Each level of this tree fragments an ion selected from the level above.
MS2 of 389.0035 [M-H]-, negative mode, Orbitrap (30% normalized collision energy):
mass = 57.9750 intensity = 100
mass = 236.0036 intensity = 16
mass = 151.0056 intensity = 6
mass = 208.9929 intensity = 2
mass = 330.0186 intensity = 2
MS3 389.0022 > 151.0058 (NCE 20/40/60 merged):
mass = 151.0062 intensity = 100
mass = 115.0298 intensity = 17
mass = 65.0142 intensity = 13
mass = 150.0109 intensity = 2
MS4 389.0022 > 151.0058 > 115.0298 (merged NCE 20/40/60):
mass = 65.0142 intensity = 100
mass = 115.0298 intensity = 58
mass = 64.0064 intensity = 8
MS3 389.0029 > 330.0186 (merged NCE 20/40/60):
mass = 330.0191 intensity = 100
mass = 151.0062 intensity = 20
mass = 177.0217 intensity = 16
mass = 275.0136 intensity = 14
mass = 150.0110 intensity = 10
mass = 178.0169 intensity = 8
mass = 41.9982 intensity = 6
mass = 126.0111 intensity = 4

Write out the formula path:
C17H11Cl2N4OS- -(C10H7ClN2OS)-> C7H4ClN2- -(ClH)-> C7H3N2-
C17H11Cl2N4OS- -(CHNS)-> C16H10Cl2N3O-
Q: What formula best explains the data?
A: C17H12Cl2N4OS
Q: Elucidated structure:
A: O=C1CN2NC(=S)N(c3ccc(Cl)cc3)C2=CN1c1ccc(Cl)cc1
